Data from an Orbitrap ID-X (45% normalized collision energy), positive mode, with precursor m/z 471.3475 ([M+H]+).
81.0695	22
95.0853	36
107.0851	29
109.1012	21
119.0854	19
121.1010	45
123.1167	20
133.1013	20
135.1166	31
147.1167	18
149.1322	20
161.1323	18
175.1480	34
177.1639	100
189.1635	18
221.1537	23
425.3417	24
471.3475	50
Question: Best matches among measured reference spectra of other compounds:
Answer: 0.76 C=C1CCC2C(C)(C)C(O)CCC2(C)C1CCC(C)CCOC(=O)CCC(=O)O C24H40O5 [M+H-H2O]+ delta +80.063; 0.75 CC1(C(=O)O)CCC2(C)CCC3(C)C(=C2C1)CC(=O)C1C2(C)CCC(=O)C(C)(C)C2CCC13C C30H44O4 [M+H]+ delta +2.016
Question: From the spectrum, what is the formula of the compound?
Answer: C30H46O4
Question: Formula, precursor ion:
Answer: C30H47O4+
Question: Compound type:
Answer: Triterpenoids
Question: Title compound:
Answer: 18alpha-Glycyrrhetic acid
Question: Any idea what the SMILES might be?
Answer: CC1(C(=O)O)CCC2(C)CCC3(C)C(=CC(=O)C4C5(C)CCC(O)C(C)(C)C5CCC43C)C2C1
Question: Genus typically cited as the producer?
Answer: Glycyrrhiza
